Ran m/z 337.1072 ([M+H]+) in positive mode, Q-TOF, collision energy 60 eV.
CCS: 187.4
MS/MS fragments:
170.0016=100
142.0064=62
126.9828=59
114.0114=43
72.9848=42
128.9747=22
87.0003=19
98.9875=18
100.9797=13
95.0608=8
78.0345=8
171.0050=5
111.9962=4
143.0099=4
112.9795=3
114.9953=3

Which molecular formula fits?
C15H17ClN4O3
Proposed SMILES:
COc1ncc(C(=O)NC2CCOC2c2cnn(C)c2)cc1Cl
